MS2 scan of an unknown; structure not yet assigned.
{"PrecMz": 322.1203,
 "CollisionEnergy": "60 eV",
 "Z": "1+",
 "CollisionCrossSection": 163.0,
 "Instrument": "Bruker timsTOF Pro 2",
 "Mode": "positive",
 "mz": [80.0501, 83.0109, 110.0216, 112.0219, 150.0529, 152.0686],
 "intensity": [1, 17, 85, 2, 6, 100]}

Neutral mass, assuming [M+H]+: 322.1203 - 1.0073 = 321.1130 Da.
Of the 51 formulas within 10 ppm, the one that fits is C13H18F3N3OS (+2.4 ppm, RDBE 5).
Observed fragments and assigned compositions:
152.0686 C6H9F3N+, loss of C7H10N2OS
150.0529 C6H7F3N+, loss of C7H12N2OS
110.0216 C3H3F3N+, loss of C10H16N2OS
83.0109 C2H2F3+, loss of C11H17N3OS
Compound: CN(CCc1nccs1)C(=O)C1CCCN1CC(F)(F)F; Formula: C13H18F3N3OS
